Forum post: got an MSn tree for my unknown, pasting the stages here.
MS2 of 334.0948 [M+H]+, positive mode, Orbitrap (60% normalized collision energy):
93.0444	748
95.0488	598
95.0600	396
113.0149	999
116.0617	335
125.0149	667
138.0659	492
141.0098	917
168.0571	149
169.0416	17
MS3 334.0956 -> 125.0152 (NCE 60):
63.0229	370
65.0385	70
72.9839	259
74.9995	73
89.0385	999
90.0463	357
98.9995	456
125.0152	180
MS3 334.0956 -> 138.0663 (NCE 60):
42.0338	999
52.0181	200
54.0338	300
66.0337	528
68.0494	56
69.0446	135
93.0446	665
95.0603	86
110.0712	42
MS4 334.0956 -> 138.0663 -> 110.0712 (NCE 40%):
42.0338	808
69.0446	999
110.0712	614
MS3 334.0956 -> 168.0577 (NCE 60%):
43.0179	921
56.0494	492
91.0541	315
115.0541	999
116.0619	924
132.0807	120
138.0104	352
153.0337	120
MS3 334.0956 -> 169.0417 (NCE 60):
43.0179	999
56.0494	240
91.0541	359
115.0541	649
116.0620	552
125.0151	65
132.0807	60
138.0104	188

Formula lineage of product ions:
C16H17ClN3O3+ -(C9H11N3O3)-> C7H6Cl+
C16H17ClN3O3+ -(C10H9ClO2)-> C6H8N3O+ -(CO)-> C5H8N3+
C16H17ClN3O3+ -(C7H6N2O3)-> C9H11ClN+
C16H17ClN3O3+ -(C7H7N3O2)-> C9H10ClO+
{"formula": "C16H16ClN3O3", "smiles": "CCC(NC(=O)c1ccnc(C)n1)(C(=O)O)c1ccc(Cl)cc1"}
